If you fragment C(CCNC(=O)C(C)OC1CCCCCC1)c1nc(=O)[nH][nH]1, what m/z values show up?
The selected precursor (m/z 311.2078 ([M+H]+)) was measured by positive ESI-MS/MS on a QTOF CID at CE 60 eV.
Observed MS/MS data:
tall [above 30% of base peak]:
126.0665
medium [5-30%]:
98.0351 / 109.0400
short [below 5%]:
83.0606
